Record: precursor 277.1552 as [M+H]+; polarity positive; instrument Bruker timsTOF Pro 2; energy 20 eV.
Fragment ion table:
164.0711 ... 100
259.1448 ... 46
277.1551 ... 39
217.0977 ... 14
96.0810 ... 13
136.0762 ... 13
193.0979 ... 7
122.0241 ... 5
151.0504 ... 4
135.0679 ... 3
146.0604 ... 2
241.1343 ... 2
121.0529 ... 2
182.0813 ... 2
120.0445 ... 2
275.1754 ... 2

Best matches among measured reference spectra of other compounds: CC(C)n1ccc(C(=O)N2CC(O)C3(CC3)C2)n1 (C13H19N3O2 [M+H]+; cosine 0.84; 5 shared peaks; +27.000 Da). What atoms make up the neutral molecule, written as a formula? C15H20N2O3. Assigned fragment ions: 259.1448 C15H19N2O2+, 217.0977 C12H13N2O2+, 164.0711 C9H10NO2+. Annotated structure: CCCOc1cccnc1C(=O)N1CC(O)C2(CC2)C1. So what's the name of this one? 5-(3-propoxypyridine-2-carbonyl)-5-azaspiro[2.4]heptan-7-ol.
